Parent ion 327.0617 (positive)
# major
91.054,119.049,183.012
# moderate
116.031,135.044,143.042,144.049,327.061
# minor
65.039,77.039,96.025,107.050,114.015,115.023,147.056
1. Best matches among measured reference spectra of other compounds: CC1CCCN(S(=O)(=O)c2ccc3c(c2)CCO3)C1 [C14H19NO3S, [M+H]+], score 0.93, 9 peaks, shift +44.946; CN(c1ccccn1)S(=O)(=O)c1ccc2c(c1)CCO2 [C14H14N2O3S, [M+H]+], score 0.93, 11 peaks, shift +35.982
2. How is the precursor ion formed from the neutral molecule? [M+H]+
3. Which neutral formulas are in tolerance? C8H12ClFN6O5 (+0.8 ppm), C17H14N2OS2 (-1.0 ppm), C14H12F2N2O3S (+2.3 ppm), C11H11ClN6O4 (+4.3 ppm), C9H12F6N2O2S (+6.3 ppm); 101 CHNOPSFCl formulas within 10 ppm
4. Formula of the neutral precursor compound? C14H12F2N2O3S
5. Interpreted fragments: 183.012 C8H7O3S+; 143.042 C6H5F2N2+; 119.049 C8H7O+; 116.031 C5H4F2N+; 91.054 C7H7+
6. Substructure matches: sulfonamide; benzene ring; pyridine; aryl fluoride
7. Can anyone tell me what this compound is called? N-(3,5-difluoropyridin-2-yl)-N-methyl-2,3-dihydro-1-benzofuran-5-sulfonamide
8. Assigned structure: CN(c1ncc(F)cc1F)S(=O)(=O)c1ccc2c(c1)CCO2
9. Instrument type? Bruker timsTOF Pro 2
10. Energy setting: stepped 20/40/60 eV
